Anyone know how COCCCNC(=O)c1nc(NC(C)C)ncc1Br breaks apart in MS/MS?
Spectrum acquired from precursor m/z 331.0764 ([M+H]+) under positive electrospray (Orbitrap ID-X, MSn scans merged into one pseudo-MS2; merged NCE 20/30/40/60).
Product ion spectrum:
strong (>30%): 171.951 299.050
medium (5-30%): 52.018 66.021 144.940 198.961 213.997 228.972 257.003 260.003 271.019 331.076
weak (<5%): 45.033 73.065 117.929 129.929 217.956 241.008 255.024
